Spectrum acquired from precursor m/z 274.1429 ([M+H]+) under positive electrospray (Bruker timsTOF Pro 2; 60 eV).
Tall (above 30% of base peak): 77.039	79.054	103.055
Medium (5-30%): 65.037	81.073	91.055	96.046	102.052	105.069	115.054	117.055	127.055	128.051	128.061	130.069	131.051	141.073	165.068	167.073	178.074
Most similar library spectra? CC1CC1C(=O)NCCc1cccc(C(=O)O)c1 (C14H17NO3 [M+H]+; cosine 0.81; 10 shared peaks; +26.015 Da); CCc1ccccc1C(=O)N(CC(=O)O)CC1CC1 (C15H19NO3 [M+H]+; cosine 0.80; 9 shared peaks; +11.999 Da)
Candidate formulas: C14H21F2NS (-2.4 ppm), C16H19NO3 (-3.2 ppm), C8H21ClFN5O2 (-4.2 ppm), C8H20FN3O6 (+7.4 ppm), C17H17F2N (+9.9 ppm); 16 CHNOPSFCl formulas within 10 ppm
What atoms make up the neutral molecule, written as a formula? C16H19NO3
Hallmark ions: 91.055 = benzyl/tropylium, 77.039 = phenyl
Report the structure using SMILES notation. O=C(O)c1cccc(CCNC(=O)C2CC2C2CC2)c1
